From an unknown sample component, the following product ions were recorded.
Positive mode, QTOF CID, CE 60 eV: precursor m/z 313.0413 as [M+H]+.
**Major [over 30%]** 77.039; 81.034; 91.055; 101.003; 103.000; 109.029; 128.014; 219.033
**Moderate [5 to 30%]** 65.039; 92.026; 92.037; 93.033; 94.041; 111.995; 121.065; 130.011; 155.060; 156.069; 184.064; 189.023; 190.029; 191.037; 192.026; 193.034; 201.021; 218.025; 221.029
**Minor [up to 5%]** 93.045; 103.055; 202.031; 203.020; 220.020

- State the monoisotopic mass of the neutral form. 312.0335
- Write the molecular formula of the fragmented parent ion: C13H14ClN2O3S+
- Fragment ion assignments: 111.995 C5H3ClN+; 93.033 C6H5O+; 91.055 C7H7+; 77.039 C6H5+; 65.039 C5H5+
- Annotate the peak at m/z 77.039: C6H5+
- Going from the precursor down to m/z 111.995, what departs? C8H11NO3S
- Which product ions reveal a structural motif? 77.039 = phenyl
- From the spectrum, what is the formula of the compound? C13H13ClN2O3S
- rdbe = 8
- Groups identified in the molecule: aniline nitrogen, sulfonamide, benzene ring, pyridine, aryl chloride
- Candidate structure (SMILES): CCOc1ccc(S(=O)(=O)Nc2ccc(Cl)cn2)cc1
